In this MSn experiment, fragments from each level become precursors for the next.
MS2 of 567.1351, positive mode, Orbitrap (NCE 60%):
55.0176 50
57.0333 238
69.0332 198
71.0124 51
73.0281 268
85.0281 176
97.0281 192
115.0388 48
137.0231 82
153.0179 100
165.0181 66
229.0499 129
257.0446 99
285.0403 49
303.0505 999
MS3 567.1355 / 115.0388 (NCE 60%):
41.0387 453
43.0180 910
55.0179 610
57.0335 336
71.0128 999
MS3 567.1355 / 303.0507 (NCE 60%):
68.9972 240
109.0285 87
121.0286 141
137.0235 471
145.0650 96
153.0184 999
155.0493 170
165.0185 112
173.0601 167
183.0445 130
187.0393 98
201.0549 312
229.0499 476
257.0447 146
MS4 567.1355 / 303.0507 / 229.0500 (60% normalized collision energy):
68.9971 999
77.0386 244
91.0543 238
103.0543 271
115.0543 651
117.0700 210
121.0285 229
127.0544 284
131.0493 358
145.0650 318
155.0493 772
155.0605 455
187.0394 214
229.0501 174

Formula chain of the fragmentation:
C25H27O15+, minus C20H20O12 gives C5H7O3+
C25H27O15+, minus C10H16O8 gives C15H11O7+
What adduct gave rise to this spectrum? [M+H]+
Formula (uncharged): C25H26O15
Write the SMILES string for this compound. O=c1c(OC2OC(CO)C(O)C2OC2OCC(O)C(O)C2O)c(-c2ccc(O)c(O)c2)oc2cc(O)cc(O)c12
Molecule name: Quercetin 3-xylosyl-(1->2)-alpha-L-arabinofuranoside
Has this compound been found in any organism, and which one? Persoonia gunnii, Cenarrhenes nitida, Bellendena montana and others
